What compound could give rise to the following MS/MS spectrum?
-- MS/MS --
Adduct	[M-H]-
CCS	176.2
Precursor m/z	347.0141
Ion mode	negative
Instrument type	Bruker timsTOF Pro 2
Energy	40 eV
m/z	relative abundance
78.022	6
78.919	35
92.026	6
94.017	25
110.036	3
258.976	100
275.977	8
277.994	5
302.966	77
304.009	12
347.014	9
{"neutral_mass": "348.0222", "neutral_losses": "CHNO (isocyanic acid) to 304.009", "formula": "C14H13BrN4O2", "smiles": "O=C1NCCN(C(=O)c2cn[nH]c2)C1c1cccc(Br)c1"}
